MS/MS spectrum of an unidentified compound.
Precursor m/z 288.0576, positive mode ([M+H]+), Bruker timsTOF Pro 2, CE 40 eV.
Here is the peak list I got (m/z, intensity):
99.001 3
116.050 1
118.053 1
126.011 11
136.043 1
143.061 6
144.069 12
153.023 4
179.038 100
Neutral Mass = 287.0495
Precursor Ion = C11H15ClN3O2S+
Formula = C11H14ClN3O2S
Rdbe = 6
Groups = sulfonamide, benzene ring, imidazole, aryl chloride
Smiles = c1c(Cl)ccc2[nH]c(C(C)N(C)S(C)(=O)=O)nc12
Name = N-[1-(5-chloro-1H-1,3-benzodiazol-2-yl)ethyl]-N-methylmethanesulfonamide
